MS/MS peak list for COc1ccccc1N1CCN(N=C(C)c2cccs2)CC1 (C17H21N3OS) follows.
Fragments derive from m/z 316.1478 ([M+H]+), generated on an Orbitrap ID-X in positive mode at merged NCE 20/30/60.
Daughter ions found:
- +++ (>30%): 56.0492 [C3H6N+] / 150.0912 [C9H12NO+] / 191.1178 [C11H15N2O+] / 192.1256 [C11H16N2O+]
- ++ (5-30%): 72.0805 [C4H10N+] / 134.0599 [C8H8NO+] / 135.0678 [C8H9NO+] / 316.1480 [C17H22N3OS+]
- + (<5%): 55.0175 / 84.0441 / 87.0915 [C4H11N2+] / 126.0370 [C6H8NS+] / 148.0756 [C9H10NO+] / 156.9851
